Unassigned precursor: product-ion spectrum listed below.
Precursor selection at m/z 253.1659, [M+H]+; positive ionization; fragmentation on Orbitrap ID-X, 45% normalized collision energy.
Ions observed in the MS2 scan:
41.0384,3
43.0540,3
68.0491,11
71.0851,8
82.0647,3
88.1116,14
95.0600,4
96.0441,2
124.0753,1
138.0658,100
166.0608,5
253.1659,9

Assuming [M+H]+, what neutral mass results? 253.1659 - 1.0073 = 252.1586 Da.
Formula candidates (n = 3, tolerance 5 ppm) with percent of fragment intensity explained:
C12H20N4O2 0.0 ppm, 100%
C7H21ClN8 +3.4 ppm, 83%
C9H21FN4O3 -4.5 ppm, 18%
Under C12H20N4O2, m/z 96.0441 reads as C5H6NO+; under C7H21ClN8 it has no valid formula.
Note: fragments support C12H20N4O2 best. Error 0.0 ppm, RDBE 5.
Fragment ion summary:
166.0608 C7H8N3O2+, loss of C5H13N
138.0658 C6H8N3O+, loss of C6H13NO
88.1116 C5H14N+, loss of C7H7N3O2
71.0851 C5H11+, loss of C7H10N4O2
68.0491 C4H6N+, loss of C8H15N3O2
43.0540 C3H7+, loss of C9H14N4O2
Suggested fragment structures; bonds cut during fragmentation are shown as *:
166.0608 *C(=O)C1CCn2c(n[nH]c2=O)C1
138.0658 *C1CCn2c(n[nH]c2=O)C1
88.1116 *NCCC(C)C
71.0851 *CCC(C)C
ID: CC(C)CCNC(=O)C1CCn2c(n[nH]c2=O)C1  FORMULA: C12H20N4O2
